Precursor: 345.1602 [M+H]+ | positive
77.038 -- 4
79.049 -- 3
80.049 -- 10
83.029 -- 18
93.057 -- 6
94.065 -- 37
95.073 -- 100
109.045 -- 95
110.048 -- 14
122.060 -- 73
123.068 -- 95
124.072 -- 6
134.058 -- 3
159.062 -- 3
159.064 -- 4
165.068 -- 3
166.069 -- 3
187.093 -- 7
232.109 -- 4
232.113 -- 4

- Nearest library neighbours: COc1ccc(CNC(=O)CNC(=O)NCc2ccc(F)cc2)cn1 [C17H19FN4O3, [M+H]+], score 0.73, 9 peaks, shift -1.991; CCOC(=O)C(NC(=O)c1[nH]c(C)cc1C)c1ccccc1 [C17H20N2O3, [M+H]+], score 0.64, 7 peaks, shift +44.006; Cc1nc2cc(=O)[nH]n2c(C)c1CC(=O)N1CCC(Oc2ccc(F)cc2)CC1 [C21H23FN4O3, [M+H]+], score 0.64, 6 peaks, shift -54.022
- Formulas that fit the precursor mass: C19H21FN2O3 (-2.0 ppm), C14H24F4N2OS (-4.7 ppm), C18H26ClFO3 (-7.3 ppm); 62 CHNOPSFCl formulas within 10 ppm
- Formula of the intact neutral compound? C19H21FN2O3
- Assigned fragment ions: 123.068 C7H9NO+; 109.045 C7H6F+; 95.073 C6H9N+
- Can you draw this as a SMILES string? CCC(=O)NCC(=O)Nc1ccc(OCc2cccc(F)c2)cc1C
- Instrument: Bruker timsTOF Pro 2
- Energy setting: 60 eV
- Collision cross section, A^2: 267.5
